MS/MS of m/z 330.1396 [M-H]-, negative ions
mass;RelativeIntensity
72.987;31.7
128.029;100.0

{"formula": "C16H21N5OS", "precursor_ion": "C16H20N5OS-", "fragments": "128.029 C4H6N3S-", "smiles": "CCc1nnc(NC(=O)NC2CCN(C)C2c2ccccc2)s1", "instrument": "Bruker timsTOF Pro 2", "collision_energy": "40 eV", "ccs": "186.7"}
